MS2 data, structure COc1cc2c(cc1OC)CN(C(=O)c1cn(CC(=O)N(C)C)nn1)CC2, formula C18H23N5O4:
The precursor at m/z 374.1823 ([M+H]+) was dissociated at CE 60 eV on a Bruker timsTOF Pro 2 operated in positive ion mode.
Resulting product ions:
m/z:
72.0447 82.0290 86.0603 131.0745 146.0727 148.0763 165.0921 176.0716
I(rel):
46 73 74 48 46 74 54 100
ann:
[C3H6NO+] [C4H4NO+] [C4H8NO+] [C9H9N+] - [C9H10NO+] [C10H13O2+] [C10H10NO2+]
